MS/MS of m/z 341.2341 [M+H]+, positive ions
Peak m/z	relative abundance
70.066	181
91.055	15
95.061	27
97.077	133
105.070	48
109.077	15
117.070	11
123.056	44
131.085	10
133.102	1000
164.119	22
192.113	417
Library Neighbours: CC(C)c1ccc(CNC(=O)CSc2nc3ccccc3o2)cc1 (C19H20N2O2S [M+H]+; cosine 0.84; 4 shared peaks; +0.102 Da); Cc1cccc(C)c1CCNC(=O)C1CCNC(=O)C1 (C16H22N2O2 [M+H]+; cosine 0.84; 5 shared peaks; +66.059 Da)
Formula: C20H28N4O
Precursor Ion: C20H29N4O+
Fragments: 192.113 C10H14N3O+; 133.102 C10H13+; 105.070 C8H9+; 97.077 C5H9N2+; 70.066 C4H8N+
Diagnostic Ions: 70.066 = pyrrolinium (proline/pyrrolidine immonium)
Smiles: Cc1cc(C)c(CNC(=O)N2CCCC2Cc2ccnn2C)c(C)c1
Instrument: Bruker timsTOF Pro 2
Collision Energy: 40 eV
Ccs: 174.3
